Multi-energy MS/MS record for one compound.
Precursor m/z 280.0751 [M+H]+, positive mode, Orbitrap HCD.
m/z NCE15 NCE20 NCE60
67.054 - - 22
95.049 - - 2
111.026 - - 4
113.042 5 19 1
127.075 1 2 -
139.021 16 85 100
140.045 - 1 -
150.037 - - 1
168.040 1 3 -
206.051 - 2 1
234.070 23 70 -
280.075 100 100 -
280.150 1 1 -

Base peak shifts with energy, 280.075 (C12H14N3O3S+) first, then 139.021 (C7H7OS+) at the top of the ramp.
Q: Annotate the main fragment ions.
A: 234.070 C11H12N3OS+; 139.021 C7H7OS+; 113.042 C6H9S+
Q: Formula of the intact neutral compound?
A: C12H13N3O3S
Q: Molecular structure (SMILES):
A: Cc1cc(C(=O)Nc2cnn(CC(=O)O)c2)sc1C
